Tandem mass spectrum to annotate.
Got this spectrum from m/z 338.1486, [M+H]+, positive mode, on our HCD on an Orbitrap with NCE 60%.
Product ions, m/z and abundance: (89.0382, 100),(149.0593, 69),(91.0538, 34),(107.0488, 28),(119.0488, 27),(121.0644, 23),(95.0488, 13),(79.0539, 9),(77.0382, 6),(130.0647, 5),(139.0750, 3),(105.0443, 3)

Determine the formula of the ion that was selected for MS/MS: C19H20N3O3+
Substructure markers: 91.0538 = benzyl/tropylium, 77.0382 = phenyl
Formula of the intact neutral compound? C19H19N3O3
Proposed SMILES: COCc1cccc(C(=O)N(C)Cc2nc(=O)c3ccccc3[nH]2)c1
